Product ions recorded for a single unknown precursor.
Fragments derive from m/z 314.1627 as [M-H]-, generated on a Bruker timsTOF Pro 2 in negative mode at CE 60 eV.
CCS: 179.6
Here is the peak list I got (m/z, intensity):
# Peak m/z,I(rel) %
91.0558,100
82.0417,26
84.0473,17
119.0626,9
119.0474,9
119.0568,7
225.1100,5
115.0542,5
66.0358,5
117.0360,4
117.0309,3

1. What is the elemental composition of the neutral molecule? C16H21N5O2
2. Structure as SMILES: Cn1ncnc1CNC(=O)N1CCOC(Cc2ccccc2)C1
